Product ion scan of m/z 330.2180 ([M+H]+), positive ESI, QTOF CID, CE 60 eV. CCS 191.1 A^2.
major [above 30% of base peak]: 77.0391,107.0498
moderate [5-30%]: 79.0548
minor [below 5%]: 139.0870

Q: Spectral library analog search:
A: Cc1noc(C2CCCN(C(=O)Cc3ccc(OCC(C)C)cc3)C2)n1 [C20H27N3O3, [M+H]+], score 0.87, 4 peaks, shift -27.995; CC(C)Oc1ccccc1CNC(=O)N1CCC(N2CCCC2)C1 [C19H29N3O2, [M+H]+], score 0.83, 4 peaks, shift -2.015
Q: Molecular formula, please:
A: C19H27N3O2
Q: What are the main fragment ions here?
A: 107.0498 C7H7O+, 79.0548 C6H7+, 77.0391 C6H5+
Q: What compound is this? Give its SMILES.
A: Cc1nnc(C2CCCN(Cc3cccc(OC(C)(C)C)c3)C2)o1
